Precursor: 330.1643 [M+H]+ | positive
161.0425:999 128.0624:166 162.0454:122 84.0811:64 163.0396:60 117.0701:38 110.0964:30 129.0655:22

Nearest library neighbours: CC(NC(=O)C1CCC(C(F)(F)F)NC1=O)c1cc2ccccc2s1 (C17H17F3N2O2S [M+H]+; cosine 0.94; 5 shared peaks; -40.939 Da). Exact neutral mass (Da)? 329.1562. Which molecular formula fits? C18H23N3OS. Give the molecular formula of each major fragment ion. 161.0425 C10H9S+; 84.0811 C5H10N+. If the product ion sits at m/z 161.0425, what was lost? C8H15N3O. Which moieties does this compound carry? tertiary amine; urea; benzene ring; thiophene. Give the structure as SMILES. c12ccccc1cc(C(C)NC(=O)NCC1=CCN(C)CC1)s2. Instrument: Bruker timsTOF Pro 2. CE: 40 eV. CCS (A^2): 170.2.
